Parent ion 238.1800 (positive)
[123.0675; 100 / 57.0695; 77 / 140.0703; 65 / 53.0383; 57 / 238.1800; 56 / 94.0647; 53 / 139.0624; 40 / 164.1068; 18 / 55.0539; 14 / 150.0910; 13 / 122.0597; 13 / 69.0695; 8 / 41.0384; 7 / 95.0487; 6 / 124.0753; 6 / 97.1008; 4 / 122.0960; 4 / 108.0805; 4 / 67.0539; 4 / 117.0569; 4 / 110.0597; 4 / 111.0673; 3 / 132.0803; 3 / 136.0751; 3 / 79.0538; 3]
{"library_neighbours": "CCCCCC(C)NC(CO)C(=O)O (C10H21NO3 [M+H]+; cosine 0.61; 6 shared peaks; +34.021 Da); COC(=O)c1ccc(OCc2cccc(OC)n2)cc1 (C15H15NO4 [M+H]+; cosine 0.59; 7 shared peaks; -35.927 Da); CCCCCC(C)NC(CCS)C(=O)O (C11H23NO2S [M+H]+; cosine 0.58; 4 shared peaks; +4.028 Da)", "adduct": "[M+H]+", "formula": "C14H23NO2", "precursor_ion": "C14H24NO2+", "fragments": "140.0703 C7H10NO2+, 123.0675 C7H9NO+, 57.0695 C4H9+", "diagnostic_ions": "57.0695 = butyl cation", "smiles": "Cc1cc(CC(C)CC(C)(C)C)n(O)c(=O)c1", "name": "Piroctone", "instrument": "Orbitrap ID-X", "collision_energy": "NCE 45"}
